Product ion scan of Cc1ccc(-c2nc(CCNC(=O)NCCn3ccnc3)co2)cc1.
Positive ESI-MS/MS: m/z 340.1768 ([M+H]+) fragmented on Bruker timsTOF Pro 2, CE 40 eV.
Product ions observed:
<p m="87.0565" h="16"/>
<p m="99.0561" h="14"/>
<p m="118.0660" h="37"/>
<p m="158.0974" h="22"/>
<p m="174.0921" h="12"/>
<p m="186.0921" h="100"/>
<p m="229.0980" h="9"/>
Collision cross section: 179.1
